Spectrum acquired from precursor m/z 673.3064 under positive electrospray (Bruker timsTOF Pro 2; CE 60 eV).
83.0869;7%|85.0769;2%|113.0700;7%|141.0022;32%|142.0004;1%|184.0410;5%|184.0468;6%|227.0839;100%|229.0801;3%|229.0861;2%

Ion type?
[2M+H]+
Monoisotopic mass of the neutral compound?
336.1508
Top-ranked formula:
C17H24N2O3S
Interpreted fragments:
227.0839 C10H15N2O2S+, 113.0700 C5H9N2O+, 83.0869 C6H11+
Structural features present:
amide, thioether, piperazine, furan
Structural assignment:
CSc1ccc(C(=O)N2CCN(C(=O)CC3CCCC3)CC2)o1
